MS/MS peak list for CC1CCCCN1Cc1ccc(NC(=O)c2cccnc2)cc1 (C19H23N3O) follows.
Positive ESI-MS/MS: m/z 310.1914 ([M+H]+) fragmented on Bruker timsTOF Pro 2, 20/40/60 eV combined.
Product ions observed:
- big peaks: 106.0290 [C6H4NO+]	211.0884 [C13H11N2O+]
- mid-size peaks: 78.0340 [C5H4N+]	100.1123 [C6H14N+]	107.0496
- small peaks: 310.1920 [C19H24N3O+]
